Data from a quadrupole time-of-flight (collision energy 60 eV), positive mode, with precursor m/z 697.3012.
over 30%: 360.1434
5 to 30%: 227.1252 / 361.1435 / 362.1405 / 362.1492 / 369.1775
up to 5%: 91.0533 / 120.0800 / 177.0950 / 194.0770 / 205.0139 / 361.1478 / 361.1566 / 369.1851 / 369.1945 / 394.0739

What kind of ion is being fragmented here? [2M+Na]+. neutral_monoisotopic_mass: 337.1557. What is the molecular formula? C17H24ClN3O2. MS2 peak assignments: 120.0800 C8H10N+. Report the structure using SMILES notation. CC1CCN(C(=O)CNC(C)(C(N)=O)c2cccc(Cl)c2)CC1.
